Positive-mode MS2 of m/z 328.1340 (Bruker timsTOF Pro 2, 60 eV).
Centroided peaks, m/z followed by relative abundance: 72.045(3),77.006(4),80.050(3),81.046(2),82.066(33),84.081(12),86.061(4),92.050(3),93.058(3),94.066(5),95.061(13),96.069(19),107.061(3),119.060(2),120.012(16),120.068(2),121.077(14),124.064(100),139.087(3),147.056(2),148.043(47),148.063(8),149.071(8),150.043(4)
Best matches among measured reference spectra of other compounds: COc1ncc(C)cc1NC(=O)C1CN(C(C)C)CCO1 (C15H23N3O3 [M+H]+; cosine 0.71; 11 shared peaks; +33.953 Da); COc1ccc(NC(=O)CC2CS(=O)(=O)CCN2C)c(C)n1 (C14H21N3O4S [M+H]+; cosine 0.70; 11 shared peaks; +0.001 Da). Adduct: [M+H]+. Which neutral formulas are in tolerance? C14H21N3O4S (+4.4 ppm), C9H19F2N7O2S (-6.7 ppm), C19H21NO2S (-7.9 ppm), C13H20F3NO5 (-8.1 ppm); 49 CHNOPSFCl formulas within 10 ppm. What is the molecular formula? C14H21N3O4S. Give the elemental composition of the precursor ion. C14H22N3O4S+. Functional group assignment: amide, sulfone, methoxy, tertiary amine, pyridine. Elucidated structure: COc1ncc(C)cc1NC(=O)CC1CS(=O)(=O)CCN1C.
